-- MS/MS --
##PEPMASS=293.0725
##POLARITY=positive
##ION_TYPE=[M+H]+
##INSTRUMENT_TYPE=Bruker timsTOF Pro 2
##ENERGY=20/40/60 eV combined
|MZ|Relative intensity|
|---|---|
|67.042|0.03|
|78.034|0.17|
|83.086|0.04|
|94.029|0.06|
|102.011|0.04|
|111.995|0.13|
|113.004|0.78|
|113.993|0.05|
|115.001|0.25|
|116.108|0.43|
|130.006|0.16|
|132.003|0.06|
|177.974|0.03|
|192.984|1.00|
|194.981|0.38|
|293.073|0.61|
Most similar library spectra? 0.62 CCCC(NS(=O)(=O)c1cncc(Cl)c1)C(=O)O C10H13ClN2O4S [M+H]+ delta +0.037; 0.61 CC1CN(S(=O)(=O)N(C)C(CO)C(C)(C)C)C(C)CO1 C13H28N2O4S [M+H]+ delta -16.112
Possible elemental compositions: C11H17ClN2O3S (+1.3 ppm), C17H9FN2O2 (+1.4 ppm), C12H15F2O4P (-8.1 ppm), C13H15ClF2O3 (-8.7 ppm); 56 CHNOPSFCl formulas within 10 ppm
Chemical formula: C11H17ClN2O3S
Best-matching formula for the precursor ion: C11H18ClN2O3S+
Groups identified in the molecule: alcohol; sulfonamide; pyridine; aryl chloride
Structure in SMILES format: CCC(C)C(CO)NS(=O)(=O)c1cncc(Cl)c1
